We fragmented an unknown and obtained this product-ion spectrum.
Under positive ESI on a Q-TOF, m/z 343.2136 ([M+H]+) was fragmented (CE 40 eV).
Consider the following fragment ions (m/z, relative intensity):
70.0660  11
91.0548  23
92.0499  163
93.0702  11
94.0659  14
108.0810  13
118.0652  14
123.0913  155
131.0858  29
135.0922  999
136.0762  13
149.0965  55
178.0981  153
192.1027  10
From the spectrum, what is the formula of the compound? C19H26N4O2. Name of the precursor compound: N-{[2-(dimethylamino)pyridin-3-yl]methyl}-2-(5-ethylfuran-2-yl)pyrrolidine-1-carboxamide. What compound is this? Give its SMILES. CCc1ccc(C2CCCN2C(=O)NCc2cccnc2N(C)C)o1.
